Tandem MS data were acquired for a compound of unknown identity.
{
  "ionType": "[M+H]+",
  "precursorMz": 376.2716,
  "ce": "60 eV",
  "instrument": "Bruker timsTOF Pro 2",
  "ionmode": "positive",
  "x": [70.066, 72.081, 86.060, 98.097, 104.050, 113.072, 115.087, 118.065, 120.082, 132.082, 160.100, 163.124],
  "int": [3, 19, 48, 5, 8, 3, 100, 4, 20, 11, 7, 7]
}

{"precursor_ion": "C20H34N5O2+", "diagnostic_ions": "72.081 = valine immonium", "formula": "C20H33N5O2", "groups": "amide; primary amine; tertiary amine; aniline nitrogen; benzene ring; piperazine", "name": "(2S)-2-amino-3-methyl-N-({[2-(4-phenylpiperazin-1-yl)propyl]carbamoyl}methyl)butanamide", "smiles": "CC(C)C(N)C(=O)NCC(=O)NCC(C)N1CCN(c2ccccc2)CC1"}
